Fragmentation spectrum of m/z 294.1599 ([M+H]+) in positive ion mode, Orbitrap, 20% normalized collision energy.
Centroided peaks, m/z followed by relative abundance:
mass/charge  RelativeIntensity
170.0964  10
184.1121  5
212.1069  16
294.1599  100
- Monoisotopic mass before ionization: 293.1528
- Possible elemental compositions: C10H20F5N3O (-0.1 ppm), C18H19N3O (-0.6 ppm), C10H21ClFN7 (-1.6 ppm), C15H20FN3O2 (-4.5 ppm), C11H16FN9 (+4.6 ppm); 8 CHNOPSFCl formulas within 5 ppm
- Give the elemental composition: C18H19N3O
- Main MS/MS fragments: 212.1069 C14H14NO+, 184.1121 C13H14N+, 170.0964 C12H12N+
- RDBE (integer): 11
- Chemical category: Indoles and derivatives / Carbazoles
- 2D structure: Cc1nccn1CC1CCc2c(c3ccccc3n2C)C1=O
- Substance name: ondansetron
